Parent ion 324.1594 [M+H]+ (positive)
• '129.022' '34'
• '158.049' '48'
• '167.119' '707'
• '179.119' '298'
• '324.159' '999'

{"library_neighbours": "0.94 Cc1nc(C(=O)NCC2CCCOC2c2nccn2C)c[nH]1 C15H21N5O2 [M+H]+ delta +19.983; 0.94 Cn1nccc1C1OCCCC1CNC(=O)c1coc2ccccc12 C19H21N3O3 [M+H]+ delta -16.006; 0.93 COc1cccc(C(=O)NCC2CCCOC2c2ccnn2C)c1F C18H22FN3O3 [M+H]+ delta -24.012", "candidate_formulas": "C10H19F2N7O3 (+1.2 ppm), C15H22ClN5O (+2.6 ppm), C10H22ClF4N5 (+6.6 ppm), C12H26ClN5OS (-7.8 ppm), C16H17N7O (+8.2 ppm); 34 CHNOPSFCl formulas within 10 ppm", "formula": "C15H22ClN5O", "groups": "secondary amine, imidazole, pyrazole, aryl chloride", "smiles": "Cn1cc(Cl)c(CNCC2CCCOC2c2nccn2C)n1", "instrument": "Bruker timsTOF Pro 2", "collision_energy": "20 eV", "ccs": "174.7"}
